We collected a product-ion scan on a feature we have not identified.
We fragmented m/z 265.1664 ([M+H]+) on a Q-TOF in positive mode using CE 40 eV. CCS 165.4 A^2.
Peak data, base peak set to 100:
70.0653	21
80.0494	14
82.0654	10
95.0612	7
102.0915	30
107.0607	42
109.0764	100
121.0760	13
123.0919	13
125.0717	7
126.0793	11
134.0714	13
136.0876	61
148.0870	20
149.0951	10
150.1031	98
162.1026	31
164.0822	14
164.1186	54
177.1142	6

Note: [M+H]+ assumed; M = 265.1664 - 1.0073 = 264.1591 Da.
10 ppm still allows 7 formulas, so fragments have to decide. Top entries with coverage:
C13H20N4O2 +1.9 ppm, 100%
C10H21FN4O3 -2.4 ppm, 13%
C11H25N2O3P -4.4 ppm, 41%
C8H21ClN8 +5.1 ppm, 14%
Most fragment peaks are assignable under C13H20N4O2, so it is kept (+1.9 ppm, RDBE 6).
Main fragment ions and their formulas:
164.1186 C9H14N3+, loss of C4H7NO2
150.1031 C8H12N3+, loss of C5H9NO2
136.0876 C7H10N3+, loss of C6H11NO2
109.0764 C6H9N2+, loss of C7H12N2O2
107.0607 C6H7N2+, loss of C7H14N2O2
Spectrum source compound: n1cc(C)nc(N2CCN(CCOC)C(=O)C2)c1C, C13H20N4O2.
